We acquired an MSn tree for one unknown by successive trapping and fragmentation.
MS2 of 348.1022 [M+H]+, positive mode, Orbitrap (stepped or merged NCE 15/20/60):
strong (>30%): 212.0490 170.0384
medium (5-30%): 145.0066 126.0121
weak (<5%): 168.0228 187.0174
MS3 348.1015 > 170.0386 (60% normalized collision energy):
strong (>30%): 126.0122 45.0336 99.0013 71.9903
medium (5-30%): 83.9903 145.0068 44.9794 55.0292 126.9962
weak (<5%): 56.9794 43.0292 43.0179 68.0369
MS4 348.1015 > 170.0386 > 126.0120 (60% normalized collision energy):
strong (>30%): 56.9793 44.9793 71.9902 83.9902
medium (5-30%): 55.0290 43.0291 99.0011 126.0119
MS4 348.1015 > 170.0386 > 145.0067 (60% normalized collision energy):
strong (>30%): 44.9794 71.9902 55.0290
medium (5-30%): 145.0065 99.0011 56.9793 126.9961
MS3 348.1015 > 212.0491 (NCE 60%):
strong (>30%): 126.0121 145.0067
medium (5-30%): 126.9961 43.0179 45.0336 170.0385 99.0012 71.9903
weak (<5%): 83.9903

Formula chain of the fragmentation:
C16H18N3O4S+ -(C10H10O3)-> C6H8N3OS+ -(C2H4O)-> C4H4N3S+
C16H18N3O4S+ -(C8H8O2)-> C8H10N3O2S+
Formula	C16H17N3O4S
Smiles	c1cc(OC)cc2c1CN(C(=O)c1csc(NC(C)=O)n1)CCO2
